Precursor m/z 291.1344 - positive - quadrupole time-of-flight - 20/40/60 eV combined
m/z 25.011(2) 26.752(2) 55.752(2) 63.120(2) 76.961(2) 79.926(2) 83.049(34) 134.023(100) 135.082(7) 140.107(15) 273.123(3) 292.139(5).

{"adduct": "[M+H]+", "candidate_formulas": "C10H21F3N2O2S (-1.6 ppm), C15H18N2O4 (+1.6 ppm), C8H15F5N6 (-2.5 ppm), C15H18F4O (-7.8 ppm); 27 CHNOPSFCl formulas within 10 ppm", "formula": "C15H18N2O4", "fragments": "140.107 C8H14NO+; 134.023 C7H4NO2+; 83.049 C5H7O+", "smiles": "Cc1oc(C#N)cc1C(=O)N1CC(C)OC2(CCOC2)C1"}
